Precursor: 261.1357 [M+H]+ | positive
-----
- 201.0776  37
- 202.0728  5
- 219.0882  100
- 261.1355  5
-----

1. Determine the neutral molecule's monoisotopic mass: 260.1273
2. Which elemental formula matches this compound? C13H16N4O2
3. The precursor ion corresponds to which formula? C13H17N4O2+
4. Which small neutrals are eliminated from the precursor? C3H6 (propene) to 219.0882
5. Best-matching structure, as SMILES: Cc1cc(C(=O)Nc2ccnn2C(C)C)cc(O)n1
6. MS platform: Bruker timsTOF Pro 2
7. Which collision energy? 20 eV
8. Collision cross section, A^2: 167.9
